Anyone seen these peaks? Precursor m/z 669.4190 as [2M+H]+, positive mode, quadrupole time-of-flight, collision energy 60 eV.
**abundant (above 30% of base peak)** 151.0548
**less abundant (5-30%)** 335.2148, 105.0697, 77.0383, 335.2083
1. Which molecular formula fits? C19H27FN2O2
2. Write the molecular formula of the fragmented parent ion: C38H55F2N4O4+
3. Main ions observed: 105.0697 C8H9+; 77.0383 C6H5+
4. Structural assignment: Cc1cc(C(=O)N2CCC(C3CC(N)CCO3)CC2)cc(C)c1F
